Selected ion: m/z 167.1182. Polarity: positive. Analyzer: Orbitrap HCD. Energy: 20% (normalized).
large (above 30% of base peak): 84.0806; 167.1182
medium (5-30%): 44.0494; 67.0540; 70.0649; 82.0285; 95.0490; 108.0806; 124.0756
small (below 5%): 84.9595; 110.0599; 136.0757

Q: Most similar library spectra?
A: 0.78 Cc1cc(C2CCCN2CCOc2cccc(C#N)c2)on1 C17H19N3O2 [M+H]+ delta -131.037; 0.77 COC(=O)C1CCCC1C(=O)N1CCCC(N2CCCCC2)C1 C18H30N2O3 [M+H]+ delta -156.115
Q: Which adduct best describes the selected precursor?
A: [M+H]+
Q: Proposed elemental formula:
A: C9H14N2O
Q: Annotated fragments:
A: 124.0756 C7H10NO+; 108.0806 C7H10N+; 95.0490 C6H7O+; 84.0806 C5H10N+; 82.0285 C4H4NO+; 70.0649 C4H8N+; 67.0540 C5H7+; 44.0494 C2H6N+
Q: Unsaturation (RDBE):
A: 4
Q: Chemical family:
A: Amines
Q: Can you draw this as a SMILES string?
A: Cc1cc(C2CCCN2C)on1
